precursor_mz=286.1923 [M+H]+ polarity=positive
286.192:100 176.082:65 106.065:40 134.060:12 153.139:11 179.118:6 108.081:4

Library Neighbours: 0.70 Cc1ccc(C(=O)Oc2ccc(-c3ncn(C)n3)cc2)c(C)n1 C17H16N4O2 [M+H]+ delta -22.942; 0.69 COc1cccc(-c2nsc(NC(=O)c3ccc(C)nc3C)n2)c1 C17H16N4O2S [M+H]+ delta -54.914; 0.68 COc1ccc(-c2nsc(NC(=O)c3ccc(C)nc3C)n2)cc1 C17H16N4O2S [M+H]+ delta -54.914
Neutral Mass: 285.1841
Formula: C17H23N3O
Fragments: 179.118 C10H15N2O+; 176.082 C9H10N3O+; 153.139 C9H17N2+; 134.060 C8H8NO+; 108.081 C7H10N+; 106.065 C7H8N+
Smiles: CC1CC(C)CC(c2noc(C(C)c3cccnc3)n2)C1
Instrument: Bruker timsTOF Pro 2
Collision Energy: 20 eV
Ccs: 181.8
